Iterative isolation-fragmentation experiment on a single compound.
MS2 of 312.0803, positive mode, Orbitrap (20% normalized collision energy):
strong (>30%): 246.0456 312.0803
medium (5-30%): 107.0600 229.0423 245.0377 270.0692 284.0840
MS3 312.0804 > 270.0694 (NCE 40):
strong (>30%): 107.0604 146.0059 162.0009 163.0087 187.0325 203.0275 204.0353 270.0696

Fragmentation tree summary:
C16H14N3O2S+ -(C2H2O)-> C14H12N3OS+
{"adduct": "[M+H]+", "formula": "C16H13N3O2S", "smiles": "o1c(C)ccc1-c1csc2nc(C)n(-n3cccc3)c(=O)c12", "name": "2-methyl-5-(5-methyl-2-furanyl)-3-(1-pyrrolyl)-4-thieno[2,3-d]pyrimidinone"}
